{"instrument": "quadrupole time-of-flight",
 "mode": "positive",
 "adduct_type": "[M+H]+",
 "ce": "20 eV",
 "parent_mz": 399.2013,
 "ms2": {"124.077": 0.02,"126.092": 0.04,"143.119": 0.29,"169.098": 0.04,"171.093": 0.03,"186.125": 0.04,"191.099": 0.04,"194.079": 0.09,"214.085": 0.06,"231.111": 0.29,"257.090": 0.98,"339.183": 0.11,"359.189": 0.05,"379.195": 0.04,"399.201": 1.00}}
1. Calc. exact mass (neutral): 398.1930
2. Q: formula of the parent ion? C19H26F3N4O2+
3. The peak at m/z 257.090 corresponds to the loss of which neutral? C7H14N2O
4. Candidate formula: C19H25F3N4O2
5. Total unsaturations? 8
6. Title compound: 1-(1-acetylpiperidin-4-yl)-3-{1-[2-(trifluoromethyl)phenyl]pyrrolidin-3-yl}urea
7. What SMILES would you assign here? CC(=O)N1CCC(NC(=O)NC2CCN(c3ccccc3C(F)(F)F)C2)CC1
